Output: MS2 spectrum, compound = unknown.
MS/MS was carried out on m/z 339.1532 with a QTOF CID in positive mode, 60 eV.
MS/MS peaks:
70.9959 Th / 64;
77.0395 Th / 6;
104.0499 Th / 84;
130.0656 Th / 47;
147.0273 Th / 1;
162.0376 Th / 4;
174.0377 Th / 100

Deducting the [M+H]+ adduct from the precursor gives 339.1532 - 1.0073 = 338.1459 Da.
Elemental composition C20H22N2OS (+1.9 ppm, RDBE 11), picked from 51 formulas within 10 ppm.
Can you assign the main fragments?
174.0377 C10H8NS+, loss of C10H15NO
162.0376 C9H8NS+, loss of C11H15NO
130.0656 C9H8N+, loss of C11H15NOS
77.0395 C6H5+, loss of C14H18N2OS; phenyl
Putative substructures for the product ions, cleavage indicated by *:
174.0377 *Cc1cnc(-c2ccccc2)s1
162.0376 *c1cnc(-c2ccccc2)s1
130.0656 *NC(*)Cc1ccccc1C
77.0395 *c1ccccc1
Compound: Cc1ccccc1CC(CO)NCc1cnc(-c2ccccc2)s1; Formula: C20H22N2OS
